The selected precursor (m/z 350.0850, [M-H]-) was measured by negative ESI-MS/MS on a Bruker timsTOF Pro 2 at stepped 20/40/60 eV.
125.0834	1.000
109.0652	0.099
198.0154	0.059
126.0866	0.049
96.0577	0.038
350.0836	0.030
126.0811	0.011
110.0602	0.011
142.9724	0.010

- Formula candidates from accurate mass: C7H20Cl2FN9S (-0.2 ppm), C15H18ClN5OS (+0.6 ppm), C11H23ClFNO6S (+1.2 ppm), C12H19ClFN5O2S (-2.6 ppm); 99 CHNOPSFCl formulas within 10 ppm
- Suggest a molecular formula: C15H18ClN5OS
- Precursor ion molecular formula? C15H17ClN5OS-
- Deduced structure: CCc1nc(CNC(=O)NC2CCSc3ccc(Cl)cc32)n[nH]1
